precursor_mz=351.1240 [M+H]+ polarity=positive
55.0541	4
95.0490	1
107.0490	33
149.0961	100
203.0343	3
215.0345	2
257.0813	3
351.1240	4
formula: C21H18O5
smiles: O=c1ccc2c(OCCCCOc3ccccc3)c3ccoc3cc2o1
name: 5-(4-Phenoxybutoxy)psoralen
instrument: Orbitrap ID-X
collision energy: NCE 20%
